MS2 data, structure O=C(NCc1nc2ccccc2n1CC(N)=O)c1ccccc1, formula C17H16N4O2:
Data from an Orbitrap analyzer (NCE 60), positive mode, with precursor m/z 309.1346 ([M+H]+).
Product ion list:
77.038; 186 C6H5+ / 95.049; 163 / 105.033; 1000 C7H5O+ / 131.060; 782 C8H7N2+
